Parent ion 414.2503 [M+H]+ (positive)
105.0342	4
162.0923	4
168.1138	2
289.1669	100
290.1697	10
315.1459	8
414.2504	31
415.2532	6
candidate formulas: C21H39Cl2F2N (+0.6 ppm), C22H31N5O3 (+0.8 ppm), C18H35F3N3O2P (+2.7 ppm), C17H32ClN9O (+2.9 ppm), C23H29F2N5 (+9.5 ppm); 55 CHNOPSFCl formulas within 10 ppm
formula: C22H31N5O3
fragments: 315.1459 C16H19N4O3+, 289.1669 C15H21N4O2+, 162.0923 C10H12NO+, 105.0342 C7H5O+
diagnostic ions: 105.0342 = benzoyl
smiles: CC(C)(NC(=O)c1ccccc1)c1noc(CCCNC(=O)NC2CCCCC2)n1
instrument: Bruker timsTOF Pro 2
collision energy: 20 eV
ccs: 205.2
